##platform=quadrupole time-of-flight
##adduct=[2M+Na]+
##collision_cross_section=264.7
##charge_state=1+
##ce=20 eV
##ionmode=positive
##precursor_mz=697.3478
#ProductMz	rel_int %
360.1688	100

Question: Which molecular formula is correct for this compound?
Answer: C20H23N3O2
